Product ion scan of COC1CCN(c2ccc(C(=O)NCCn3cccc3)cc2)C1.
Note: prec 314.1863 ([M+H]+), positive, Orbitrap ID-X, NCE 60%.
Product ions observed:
```text
91.054(0.03)
115.054(0.02)
117.070(0.04)
118.065(0.07)
132.044(0.02)
143.073(0.05)
144.081(0.43)
145.089(0.08)
161.083(0.02)
172.076(0.22)
176.071(0.05)
176.107(0.05)
204.102(1.00)
```
